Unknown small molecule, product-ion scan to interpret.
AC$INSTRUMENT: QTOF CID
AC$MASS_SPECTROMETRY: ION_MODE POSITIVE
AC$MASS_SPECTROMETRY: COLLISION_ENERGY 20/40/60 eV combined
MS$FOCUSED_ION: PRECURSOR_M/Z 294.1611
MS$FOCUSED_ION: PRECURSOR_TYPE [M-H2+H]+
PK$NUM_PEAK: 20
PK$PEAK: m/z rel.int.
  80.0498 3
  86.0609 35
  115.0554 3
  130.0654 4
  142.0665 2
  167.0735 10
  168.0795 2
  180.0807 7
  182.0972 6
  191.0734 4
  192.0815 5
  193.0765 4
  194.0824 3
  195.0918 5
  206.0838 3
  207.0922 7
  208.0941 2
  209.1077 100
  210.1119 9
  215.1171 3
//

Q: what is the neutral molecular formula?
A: C18H21N3O
Q: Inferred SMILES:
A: c1ccc2c(CC3COCCN3Cc3cc[nH]c3)c[nH]c2c1
